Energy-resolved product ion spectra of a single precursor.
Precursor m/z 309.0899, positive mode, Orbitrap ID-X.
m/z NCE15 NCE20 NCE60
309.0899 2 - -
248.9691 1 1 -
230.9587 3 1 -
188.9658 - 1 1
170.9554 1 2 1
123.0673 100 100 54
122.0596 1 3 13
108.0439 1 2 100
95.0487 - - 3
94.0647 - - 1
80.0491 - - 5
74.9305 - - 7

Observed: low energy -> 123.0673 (C7H9NO+) base peak; high energy -> 108.0439 (C6H6NO+) base peak.
adduct	[M+H]+
fragments	123.0673 C7H9NO+; 122.0596 C7H8NO+; 108.0439 C6H6NO+
formula	C14H16N2O4S
smiles	COc1ccc(NS(=O)(=O)c2cc(N)ccc2OC)cc1
